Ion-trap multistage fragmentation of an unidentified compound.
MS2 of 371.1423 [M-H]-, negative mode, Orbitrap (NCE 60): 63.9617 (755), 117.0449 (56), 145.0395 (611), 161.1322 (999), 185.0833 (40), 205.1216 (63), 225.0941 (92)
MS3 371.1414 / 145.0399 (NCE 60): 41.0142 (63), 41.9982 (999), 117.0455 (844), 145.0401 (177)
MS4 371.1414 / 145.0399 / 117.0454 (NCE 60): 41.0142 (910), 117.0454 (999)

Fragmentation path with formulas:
C20H23N2O3S-, minus C12H18O2S gives C8H5N2O-, minus CO gives C7H5N2-
Q: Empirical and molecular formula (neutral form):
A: C20H24N2O3S
Q: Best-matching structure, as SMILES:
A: Cc1cc(C(C)(C)C)cc(C)c1S(=O)(=O)N1CC(=O)Nc2ccccc21
